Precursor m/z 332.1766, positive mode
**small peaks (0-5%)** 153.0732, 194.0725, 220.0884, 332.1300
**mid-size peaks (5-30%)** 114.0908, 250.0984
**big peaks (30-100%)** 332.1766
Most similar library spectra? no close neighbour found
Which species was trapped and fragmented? [M+H]+
Monoisotopic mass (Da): 331.1696
Which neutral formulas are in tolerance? C18H22FN3O2 (-0.9 ppm), C13H25F4N3S (-3.6 ppm), C11H19F2N9O (+3.8 ppm); 17 CHNOPSFCl formulas within 5 ppm
Which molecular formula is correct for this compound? C18H22FN3O2
Identify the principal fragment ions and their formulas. 250.0984 C12H13FN3O2+, 194.0725 C9H9FN3O+, 114.0908 C6H12NO+
Which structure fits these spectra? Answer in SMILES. COc1ccc2c(NC3CCOC4(CCCC4)C3)ncnc2c1F
Instrument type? Orbitrap ID-X
Energy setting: NCE 20
